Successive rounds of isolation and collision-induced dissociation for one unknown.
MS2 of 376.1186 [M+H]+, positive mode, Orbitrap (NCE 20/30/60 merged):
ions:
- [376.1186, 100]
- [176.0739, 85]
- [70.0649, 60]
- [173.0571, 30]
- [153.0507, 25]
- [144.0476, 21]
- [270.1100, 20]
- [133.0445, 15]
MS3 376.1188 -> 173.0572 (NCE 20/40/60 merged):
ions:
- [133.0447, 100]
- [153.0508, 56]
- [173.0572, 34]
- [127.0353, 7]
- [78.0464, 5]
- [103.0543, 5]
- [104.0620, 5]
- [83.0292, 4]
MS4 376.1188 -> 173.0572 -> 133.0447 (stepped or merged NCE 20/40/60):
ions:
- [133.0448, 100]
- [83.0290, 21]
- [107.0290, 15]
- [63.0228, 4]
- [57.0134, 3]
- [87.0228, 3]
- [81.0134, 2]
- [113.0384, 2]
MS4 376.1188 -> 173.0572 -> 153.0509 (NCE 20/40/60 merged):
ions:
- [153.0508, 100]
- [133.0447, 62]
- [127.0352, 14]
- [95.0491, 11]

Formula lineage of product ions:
C17H21F3NO3S+ -(C8H13NO3S)-> C9H8F3+ -(F2H2)-> C9H6F+
C17H21F3NO3S+ -(C8H13NO3S)-> C9H8F3+ -(FH)-> C9H7F2+
Question: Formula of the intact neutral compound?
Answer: C17H20F3NO3S
Question: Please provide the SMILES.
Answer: c1cc(C(F)(F)F)ccc1CCC(=O)N1CCC(SCC(=O)OC)C1
